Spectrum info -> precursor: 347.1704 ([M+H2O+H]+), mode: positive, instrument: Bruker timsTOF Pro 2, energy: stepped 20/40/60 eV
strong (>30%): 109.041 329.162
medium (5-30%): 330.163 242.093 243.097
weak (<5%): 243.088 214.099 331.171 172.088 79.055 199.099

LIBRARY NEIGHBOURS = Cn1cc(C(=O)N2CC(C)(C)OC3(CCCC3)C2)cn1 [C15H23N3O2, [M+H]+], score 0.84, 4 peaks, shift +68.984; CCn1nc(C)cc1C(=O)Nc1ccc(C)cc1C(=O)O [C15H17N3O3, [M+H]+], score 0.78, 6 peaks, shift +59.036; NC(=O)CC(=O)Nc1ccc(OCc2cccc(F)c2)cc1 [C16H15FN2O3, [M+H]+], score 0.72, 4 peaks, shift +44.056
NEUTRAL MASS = 328.1535
CANDIDATE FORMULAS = C11H21N8O2P (+0.2 ppm), C12H21ClN8O (-0.4 ppm), C13H24F3N2O2P (-0.6 ppm), C17H20N4O3 (-3.0 ppm), C10H20N10OS (-5.1 ppm); 46 CHNOPSFCl formulas within 10 ppm
FORMULA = C17H20N4O3
NEUTRAL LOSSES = H2O (water) to 329.162
SMILES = N1(C(=O)c2cccc(NC(=O)c3ccn(C)n3)c2C)CCOCC1
